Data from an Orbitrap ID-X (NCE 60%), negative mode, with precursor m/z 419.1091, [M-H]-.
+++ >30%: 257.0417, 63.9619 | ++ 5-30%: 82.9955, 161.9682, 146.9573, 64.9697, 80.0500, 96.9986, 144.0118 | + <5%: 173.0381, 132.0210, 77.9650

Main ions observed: 257.0417 C10H13N2O2S2-; 161.9682 C4H4NO2S2-; 146.9573 C4H3O2S2-; 96.9986 C4H3NS-; 82.9955 C4H3S-; 80.0500 C5H6N-; 64.9697 HO2S-; 63.9619 O2S-. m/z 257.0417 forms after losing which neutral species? C10H10O2. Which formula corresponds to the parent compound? C20H24N2O4S2. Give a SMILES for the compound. C(=O)(Cc1ccc(OCC)cc1)N1CC2CC1CC2NS(=O)(=O)c1cccs1.
